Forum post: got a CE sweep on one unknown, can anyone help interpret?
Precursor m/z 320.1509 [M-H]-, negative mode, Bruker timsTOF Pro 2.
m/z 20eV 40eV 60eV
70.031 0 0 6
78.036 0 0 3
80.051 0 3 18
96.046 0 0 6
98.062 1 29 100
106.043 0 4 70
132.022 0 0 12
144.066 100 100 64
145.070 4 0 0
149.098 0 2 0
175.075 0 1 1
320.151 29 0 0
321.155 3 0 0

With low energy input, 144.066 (C6H10NO3-) is the prominent product ion; with high energy input, 98.062 (C5H8NO-) is.
{"fragments": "144.066 C6H10NO3-; 132.022 C8H4O2-; 106.043 C7H6O-; 98.062 C5H8NO-; 80.051 C5H6N-", "formula": "C17H23NO5", "smiles": "CC(C)Oc1cccc(CC(=O)N2CCCC(O)(C(=O)O)C2)c1", "name": "3-hydroxy-1-{2-[3-(propan-2-yloxy)phenyl]acetyl}piperidine-3-carboxylic acid"}
